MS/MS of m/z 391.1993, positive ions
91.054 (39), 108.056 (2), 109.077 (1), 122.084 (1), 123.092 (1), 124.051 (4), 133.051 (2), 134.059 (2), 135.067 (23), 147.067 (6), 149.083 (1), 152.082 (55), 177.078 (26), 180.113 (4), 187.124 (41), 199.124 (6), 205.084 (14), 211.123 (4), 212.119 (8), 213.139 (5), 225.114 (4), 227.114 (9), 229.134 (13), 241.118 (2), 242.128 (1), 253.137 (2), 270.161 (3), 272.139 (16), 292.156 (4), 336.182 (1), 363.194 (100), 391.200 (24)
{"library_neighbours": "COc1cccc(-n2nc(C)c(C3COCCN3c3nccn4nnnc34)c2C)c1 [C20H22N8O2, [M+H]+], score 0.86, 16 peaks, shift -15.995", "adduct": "[M+H]+", "formula": "C20H22N8O", "fragments": "229.134 C14H17N2O+; 212.119 C13H14N3+; 205.084 C8H9N6O+; 187.124 C12H15N2+; 91.054 C7H7+", "rdbe": "14", "groups": "benzene ring; morpholine; pyrazole", "smiles": "Cc1nn(Cc2ccccc2)c(C)c1C1COCCN1c1nccn2nnnc12", "instrument": "Bruker timsTOF Pro 2", "collision_energy": "20 eV", "ccs": "191.8"}
